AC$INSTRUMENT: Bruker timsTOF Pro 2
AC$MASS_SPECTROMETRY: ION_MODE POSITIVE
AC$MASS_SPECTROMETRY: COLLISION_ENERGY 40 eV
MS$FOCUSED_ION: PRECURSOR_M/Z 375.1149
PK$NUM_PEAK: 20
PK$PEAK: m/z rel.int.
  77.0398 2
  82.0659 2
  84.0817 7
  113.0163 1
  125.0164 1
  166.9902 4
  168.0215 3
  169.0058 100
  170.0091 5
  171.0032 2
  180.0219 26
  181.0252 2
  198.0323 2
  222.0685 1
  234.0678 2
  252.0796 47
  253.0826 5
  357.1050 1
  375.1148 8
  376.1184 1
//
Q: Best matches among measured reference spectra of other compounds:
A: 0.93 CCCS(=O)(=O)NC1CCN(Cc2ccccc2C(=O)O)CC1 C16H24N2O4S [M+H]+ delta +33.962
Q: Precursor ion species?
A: [M+H]+
Q: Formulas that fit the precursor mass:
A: C16H23ClN2O4S (+2.5 ppm), C12H22ClF2N4O3P (-2.6 ppm), C9H19F5N4O4S (+7.8 ppm), C14H22ClF3N2O2S (+9.0 ppm); 136 CHNOPSFCl formulas within 10 ppm
Q: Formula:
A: C16H23ClN2O4S
Q: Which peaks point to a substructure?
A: 84.0817 = tetrahydropyridinium (piperidine type)
Q: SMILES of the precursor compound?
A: CCCS(=O)(=O)NC1CCN(Cc2c(Cl)cccc2C(=O)O)CC1
